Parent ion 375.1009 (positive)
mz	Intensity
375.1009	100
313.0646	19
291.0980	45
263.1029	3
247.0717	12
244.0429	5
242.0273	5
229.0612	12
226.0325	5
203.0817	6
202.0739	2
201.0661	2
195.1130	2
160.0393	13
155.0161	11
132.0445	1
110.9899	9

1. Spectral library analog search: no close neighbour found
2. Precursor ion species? [M+H]+
3. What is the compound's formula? C18H18N2O5S
4. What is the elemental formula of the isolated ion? C18H19N2O5S+
5. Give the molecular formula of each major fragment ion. 313.0646 C16H13N2O3S+, 291.0980 C14H15N2O5+, 160.0393 C9H6NO2+
6. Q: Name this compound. 4-hydroxy-1-[2-(2-hydroxyethoxy)ethyl]-2-pyridin-2-yl-3-(thiophene-2-carbonyl)-2H-pyrrol-5-one
7. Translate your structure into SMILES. O=C(C1=C(O)C(=O)N(CCOCCO)C1c1ccccn1)c1cccs1
8. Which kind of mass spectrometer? Orbitrap ID-X
9. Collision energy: NCE 20%
